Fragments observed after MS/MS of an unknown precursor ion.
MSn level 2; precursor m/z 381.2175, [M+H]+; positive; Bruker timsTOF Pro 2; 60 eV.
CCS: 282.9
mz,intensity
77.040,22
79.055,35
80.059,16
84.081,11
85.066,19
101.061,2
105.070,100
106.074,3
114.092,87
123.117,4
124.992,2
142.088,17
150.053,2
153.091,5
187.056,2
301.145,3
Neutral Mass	380.2100
Precursor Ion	C23H29N2O3+
Formula	C23H28N2O3
Rdbe	11
Smiles	CC(c1ccccc1)N(Cc1ccccc1)C(=O)CN1CCCCC(O)C1=O
Name	N-benzyl-2-(3-hydroxy-2-oxoazepan-1-yl)-N-[(1R)-1-phenylethyl]acetamide
